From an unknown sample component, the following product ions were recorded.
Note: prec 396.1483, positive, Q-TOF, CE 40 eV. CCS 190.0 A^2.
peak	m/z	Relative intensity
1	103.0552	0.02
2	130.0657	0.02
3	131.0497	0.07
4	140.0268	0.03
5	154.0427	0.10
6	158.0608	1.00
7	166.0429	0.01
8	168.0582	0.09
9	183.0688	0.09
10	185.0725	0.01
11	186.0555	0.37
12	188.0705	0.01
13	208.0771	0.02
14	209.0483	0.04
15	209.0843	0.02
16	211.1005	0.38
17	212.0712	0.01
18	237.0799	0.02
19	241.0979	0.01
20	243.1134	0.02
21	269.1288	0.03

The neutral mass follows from [M+H]+ as 396.1483 - 1.0073 = 395.1410 Da.
The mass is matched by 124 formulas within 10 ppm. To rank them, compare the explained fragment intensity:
C15H22ClN9S +0.7 ppm, 100%
C17H19F2N5O4 +1.3 ppm, 100%
C20H21N5O2S -1.4 ppm, 100%
C22H22ClN3O2 +2.5 ppm, 100%
C21H22N3O3P +2.9 ppm, 100%
Both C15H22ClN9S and C22H22ClN3O2 rationalize the MS/MS pattern to the same extent, and the correct formula is C22H22ClN3O2 (+2.5 ppm, RDBE 13).
Interpreting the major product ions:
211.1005 C11H16ClN2+, loss of C11H7NO2
186.0555 C11H8NO2+, loss of C11H15ClN2
183.0688 C9H12ClN2+, loss of C13H11NO2
158.0608 C10H8NO+, loss of C12H15ClN2O
154.0427 C8H9ClN+, loss of C14H14N2O2
Structure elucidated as c1cccc(Cl)c1N1CCCN(C(=O)Cc2cc3ccccc3c(=O)[nH]2)CC1; its formula is C22H22ClN3O2.
